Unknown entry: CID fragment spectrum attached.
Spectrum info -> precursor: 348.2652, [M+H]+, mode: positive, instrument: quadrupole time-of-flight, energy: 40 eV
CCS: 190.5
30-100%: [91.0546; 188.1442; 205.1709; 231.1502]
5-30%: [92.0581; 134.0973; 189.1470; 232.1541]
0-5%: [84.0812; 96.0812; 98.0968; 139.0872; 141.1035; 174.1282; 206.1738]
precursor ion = C20H34N3O2+
fragments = 231.1502 C14H19N2O+, 188.1442 C13H18N+, 91.0546 C7H7+
diagnostic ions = 91.0546 = benzyl/tropylium; 84.0812 = tetrahydropyridinium (piperidine type)
formula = C20H33N3O2
rdbe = 6
groups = alcohol, tertiary amine, urea, benzene ring, piperidine
smiles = CC(C)C(C)(CO)NC(=O)NCC1CCCN(Cc2ccccc2)C1
